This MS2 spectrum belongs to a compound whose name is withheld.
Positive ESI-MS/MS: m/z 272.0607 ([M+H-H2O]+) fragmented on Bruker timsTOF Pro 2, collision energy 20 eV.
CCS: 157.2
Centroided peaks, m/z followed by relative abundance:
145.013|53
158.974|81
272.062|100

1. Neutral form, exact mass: 289.0636
2. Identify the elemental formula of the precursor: C13H16Cl2NO+
3. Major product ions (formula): 158.974 C7H5Cl2+
4. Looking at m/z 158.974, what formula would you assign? C7H5Cl2+
5. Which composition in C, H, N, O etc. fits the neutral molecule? C13H17Cl2NO2
6. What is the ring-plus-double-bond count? 5
7. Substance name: 4-({[(2,6-dichlorophenyl)methyl]amino}methyl)oxan-4-ol
8. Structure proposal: c1(Cl)cccc(Cl)c1CNCC1(O)CCOCC1
